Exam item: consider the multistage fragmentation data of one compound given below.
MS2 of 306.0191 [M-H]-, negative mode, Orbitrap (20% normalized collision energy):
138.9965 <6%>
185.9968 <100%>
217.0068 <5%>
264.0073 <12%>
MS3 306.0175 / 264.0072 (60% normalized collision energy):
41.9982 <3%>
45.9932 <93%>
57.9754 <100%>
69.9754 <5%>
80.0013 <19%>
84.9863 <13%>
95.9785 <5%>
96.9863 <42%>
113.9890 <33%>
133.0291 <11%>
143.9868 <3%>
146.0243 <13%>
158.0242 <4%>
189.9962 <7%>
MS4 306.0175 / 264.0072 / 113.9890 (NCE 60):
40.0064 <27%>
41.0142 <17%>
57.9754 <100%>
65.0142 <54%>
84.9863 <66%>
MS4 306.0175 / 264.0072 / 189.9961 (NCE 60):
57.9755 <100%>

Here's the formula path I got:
C12H8N3O5S-, minus C2H2O gives C10H6N3O4S-, minus C7H4NO3 gives C3H2N2OS-
Formula	C12H9N3O5S
Smiles	CC(=O)Oc1ccccc1C(=O)Nc1ncc([N+](=O)[O-])s1
Name	Nitazoxanide
